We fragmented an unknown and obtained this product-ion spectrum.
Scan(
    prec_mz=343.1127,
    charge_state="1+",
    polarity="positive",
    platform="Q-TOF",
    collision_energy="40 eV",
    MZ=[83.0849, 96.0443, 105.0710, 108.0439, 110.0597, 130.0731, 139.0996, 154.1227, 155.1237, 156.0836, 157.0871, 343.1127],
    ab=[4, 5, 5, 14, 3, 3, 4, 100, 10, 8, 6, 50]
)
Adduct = [M+Na]+
Formula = C13H24N2O3S2
Smiles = CC1(C(=O)NCCS(=O)(=O)N2CCSCC2)CCCC1
